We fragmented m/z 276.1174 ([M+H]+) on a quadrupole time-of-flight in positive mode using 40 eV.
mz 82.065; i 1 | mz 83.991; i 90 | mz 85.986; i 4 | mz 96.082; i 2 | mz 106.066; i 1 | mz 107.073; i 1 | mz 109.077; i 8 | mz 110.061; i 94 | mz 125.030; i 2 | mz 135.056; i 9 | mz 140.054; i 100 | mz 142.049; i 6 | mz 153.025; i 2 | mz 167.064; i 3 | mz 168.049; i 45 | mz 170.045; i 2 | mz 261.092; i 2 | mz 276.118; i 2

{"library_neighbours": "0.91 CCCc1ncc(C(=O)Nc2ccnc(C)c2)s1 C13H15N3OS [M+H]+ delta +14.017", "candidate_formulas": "C11H18FN3O2S (-0.9 ppm), C9H20F2NO4P (+1.2 ppm), C14H17N3OS (+3.2 ppm); 25 CHNOPSFCl formulas within 10 ppm", "formula": "C14H17N3OS", "precursor_ion": "C14H18N3OS+", "groups": "amide; pyridine; thiazole", "smiles": "N(C(=O)c1cnc(C(C)(C)C)s1)c1ccnc(C)c1"}
